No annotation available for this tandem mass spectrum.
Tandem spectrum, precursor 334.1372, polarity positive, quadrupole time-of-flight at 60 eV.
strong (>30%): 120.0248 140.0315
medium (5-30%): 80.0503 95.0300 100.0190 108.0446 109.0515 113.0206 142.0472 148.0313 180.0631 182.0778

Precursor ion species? [M+H]+
What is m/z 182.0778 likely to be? C10H10F2N+
Identify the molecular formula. C17H17F2N3O2
Structure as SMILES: Cn1ccc(C(=O)NC2CCN(c3c(F)cccc3F)C2)cc1=O
